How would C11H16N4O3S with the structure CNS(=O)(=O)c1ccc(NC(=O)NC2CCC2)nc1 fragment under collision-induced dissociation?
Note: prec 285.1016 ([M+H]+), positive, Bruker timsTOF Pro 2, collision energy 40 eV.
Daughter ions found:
78.034 7.7%
83.061 2.9%
93.045 5.9%
94.053 49.3%
107.061 4.0%
111.056 20.9%
123.056 3.0%
159.023 14.3%
171.023 3.1%
185.002 2.4%
188.049 100.0%
214.030 9.2%
